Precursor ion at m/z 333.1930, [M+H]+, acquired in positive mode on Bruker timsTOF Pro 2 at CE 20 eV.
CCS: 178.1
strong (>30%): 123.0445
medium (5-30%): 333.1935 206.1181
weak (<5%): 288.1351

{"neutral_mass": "332.1848", "candidate_formulas": "C17H24N4O3 (+2.7 ppm), C17H32O2S2 (+4.1 ppm), C16H28O7 (+6.7 ppm); 24 CHNOPSFCl formulas within 10 ppm", "formula": "C17H24N4O3", "fragments": "288.1351 C15H18N3O3+, 206.1181 C12H16NO2+, 123.0445 C7H7O2+", "neutral_losses": "C2H7N (dimethylamine or ethylamine) to 288.1351", "smiles": "Cc1cc(C(=O)N2CCCCC2c2nnc(CN(C)C)o2)c(C)o1"}
